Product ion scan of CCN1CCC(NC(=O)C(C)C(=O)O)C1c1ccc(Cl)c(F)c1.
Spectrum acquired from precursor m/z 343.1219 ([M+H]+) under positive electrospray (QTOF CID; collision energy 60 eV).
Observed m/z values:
133.045 [56] C9H6F+, 134.053 [92] C9H7F+, 137.063 [42] C8H8FN+, 143.006 [47] C7H5ClF+, 146.053 [100] C10H7F+, 162.071 [44] C10H9FN+, 176.087 [48] C11H11FN+
Collision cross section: 180.5
